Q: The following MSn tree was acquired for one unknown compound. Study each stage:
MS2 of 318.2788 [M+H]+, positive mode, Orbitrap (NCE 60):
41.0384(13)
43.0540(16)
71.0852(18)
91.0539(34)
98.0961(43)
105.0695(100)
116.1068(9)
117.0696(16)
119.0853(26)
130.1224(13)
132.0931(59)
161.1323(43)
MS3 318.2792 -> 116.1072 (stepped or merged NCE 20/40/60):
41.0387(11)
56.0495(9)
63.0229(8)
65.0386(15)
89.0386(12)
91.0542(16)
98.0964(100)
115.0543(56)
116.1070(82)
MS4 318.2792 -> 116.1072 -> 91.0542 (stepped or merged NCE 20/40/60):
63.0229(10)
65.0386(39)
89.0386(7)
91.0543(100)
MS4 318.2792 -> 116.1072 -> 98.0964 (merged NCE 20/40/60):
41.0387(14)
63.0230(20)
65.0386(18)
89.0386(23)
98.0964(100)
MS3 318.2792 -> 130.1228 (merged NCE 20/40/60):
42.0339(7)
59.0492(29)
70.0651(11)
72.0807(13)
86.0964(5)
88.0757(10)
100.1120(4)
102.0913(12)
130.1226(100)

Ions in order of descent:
C21H36NO+ -(C15H22)-> C6H14NO+ -(H2O)-> C6H12N+
C21H36NO+ -(C14H20)-> C7H16NO+
Best-fit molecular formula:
C21H35NO
Tentative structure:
CCC(C)(C)c1ccc(CC(C)CN2CC(C)OC(C)C2)cc1
Molecule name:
Amorolfine
